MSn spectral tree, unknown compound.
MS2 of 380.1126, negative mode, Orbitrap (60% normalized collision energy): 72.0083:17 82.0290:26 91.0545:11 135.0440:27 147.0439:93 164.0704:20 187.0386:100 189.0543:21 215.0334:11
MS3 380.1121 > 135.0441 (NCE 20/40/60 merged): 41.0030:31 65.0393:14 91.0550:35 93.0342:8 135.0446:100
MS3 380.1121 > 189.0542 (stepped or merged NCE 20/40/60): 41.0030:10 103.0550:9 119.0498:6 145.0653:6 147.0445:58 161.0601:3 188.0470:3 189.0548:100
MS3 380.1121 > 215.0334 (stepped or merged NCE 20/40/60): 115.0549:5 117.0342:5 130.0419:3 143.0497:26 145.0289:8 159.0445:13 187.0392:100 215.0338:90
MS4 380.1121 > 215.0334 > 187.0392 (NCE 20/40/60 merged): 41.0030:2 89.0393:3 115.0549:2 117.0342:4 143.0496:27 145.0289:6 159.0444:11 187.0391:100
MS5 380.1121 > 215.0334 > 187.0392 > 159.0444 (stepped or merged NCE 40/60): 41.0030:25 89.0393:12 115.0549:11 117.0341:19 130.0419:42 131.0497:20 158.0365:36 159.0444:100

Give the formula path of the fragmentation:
C21H18NO6- -(C10H9NO3)-> C11H9O3-
C21H18NO6- -(C9H11NO2)-> C12H7O4- -(CO)-> C11H7O3- -(CO)-> C10H7O2-
ADDUCT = [M-H]-
FORMULA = C21H19NO6
SMILES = Cc1c(CC(=O)NC(Cc2ccccc2)C(=O)O)c(=O)oc2cc(O)ccc12
NAME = EiM07-28439
